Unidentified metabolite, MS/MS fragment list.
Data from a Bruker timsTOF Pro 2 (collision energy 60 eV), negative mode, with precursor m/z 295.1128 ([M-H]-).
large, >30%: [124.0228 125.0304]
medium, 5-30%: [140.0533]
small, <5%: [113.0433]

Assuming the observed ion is [M-H]-, M is 295.1128 + 1.0073 = 296.1201 Da.
32 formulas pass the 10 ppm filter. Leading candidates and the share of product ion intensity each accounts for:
C14H20N2O3S +2.1 ppm, 100%
C9H15F3N6O2 -2.6 ppm, 100%
C12H22F2N2S2 +2.8 ppm, 100%
Coverage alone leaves C14H20N2O3S and C9H15F3N6O2 tied. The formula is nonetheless C14H20N2O3S (+2.1 ppm, RDBE 6).
Identify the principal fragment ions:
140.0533 C7H10NS-, loss of C7H9NO3
125.0304 C6H7NS-, loss of C8H12NO3
124.0228 C6H6NS-, loss of C8H13NO3
Cleavage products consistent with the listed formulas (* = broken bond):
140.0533 *c1nc(C(C)(C)C)cs1
Compound: CC(NC(=O)C1CC1C(=O)O)c1nc(C(C)(C)C)cs1; Formula: C14H20N2O3S
